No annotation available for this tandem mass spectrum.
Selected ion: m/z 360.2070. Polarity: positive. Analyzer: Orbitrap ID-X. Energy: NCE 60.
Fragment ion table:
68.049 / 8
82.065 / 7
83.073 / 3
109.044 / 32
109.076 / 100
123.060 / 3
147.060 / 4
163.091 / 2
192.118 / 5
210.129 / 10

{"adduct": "[M+H]+", "precursor_ion": "C20H27FN3O2+", "fragments": "210.129 C12H17FNO+; 192.118 C12H15FN+; 147.060 C10H8F+; 109.076 C6H9N2+; 109.044 C7H6F+; 83.073 C5H9N+; 82.065 C5H8N+; 68.049 C4H6N+", "diagnostic_ions": "109.044 = fluorobenzyl", "formula": "C20H26FN3O2", "rdbe": "9", "groups": "amide; alcohol; benzene ring; pyrrolidine; pyrazole; aryl fluoride", "smiles": "Cc1n[nH]c(C)c1CCC(=O)N1CCC(CO)(Cc2ccc(F)cc2)C1"}
